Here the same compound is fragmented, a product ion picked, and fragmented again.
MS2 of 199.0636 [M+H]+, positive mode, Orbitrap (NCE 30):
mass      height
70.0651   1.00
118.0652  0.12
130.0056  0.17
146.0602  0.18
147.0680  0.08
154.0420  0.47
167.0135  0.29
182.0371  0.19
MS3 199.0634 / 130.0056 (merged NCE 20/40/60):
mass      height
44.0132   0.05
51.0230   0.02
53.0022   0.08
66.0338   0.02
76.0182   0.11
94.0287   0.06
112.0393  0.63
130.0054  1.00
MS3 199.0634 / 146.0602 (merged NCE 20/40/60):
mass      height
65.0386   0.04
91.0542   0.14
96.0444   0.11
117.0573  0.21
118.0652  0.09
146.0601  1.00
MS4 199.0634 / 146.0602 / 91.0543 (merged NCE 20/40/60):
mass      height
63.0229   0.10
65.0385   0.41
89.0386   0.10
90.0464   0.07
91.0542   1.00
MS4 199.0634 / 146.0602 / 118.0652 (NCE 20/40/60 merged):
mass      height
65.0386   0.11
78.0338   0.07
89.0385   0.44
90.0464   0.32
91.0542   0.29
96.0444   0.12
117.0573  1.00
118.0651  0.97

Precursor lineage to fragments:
C9H12ClN2O+, minus C4H7N gives C5H5ClNO+
C9H12ClN2O+, minus ClH4N gives C9H8NO+, minus C2HNO gives C7H7+
C9H12ClN2O+, minus ClH4N gives C9H8NO+, minus CO gives C8H8N+
Question: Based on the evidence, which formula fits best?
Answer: C9H11ClN2O
Question: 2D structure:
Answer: Clc1ccc(OCC2CCN2)cn1
Question: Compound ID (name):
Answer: Tebanicline
